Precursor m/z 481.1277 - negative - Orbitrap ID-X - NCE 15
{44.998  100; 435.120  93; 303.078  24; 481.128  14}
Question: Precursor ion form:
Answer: [M+HCOO]-
Question: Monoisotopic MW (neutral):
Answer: 436.1289
Question: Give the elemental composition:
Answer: C22H25ClO7
Question: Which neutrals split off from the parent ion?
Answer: CH2O2 (formic acid from the adduct) to 435.120
Question: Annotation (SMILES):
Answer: CCOc1ccc(Cc2cc(C34OCC(CO)(O3)C(O)C(O)C4O)ccc2Cl)cc1
Question: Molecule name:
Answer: Ertugliflozin
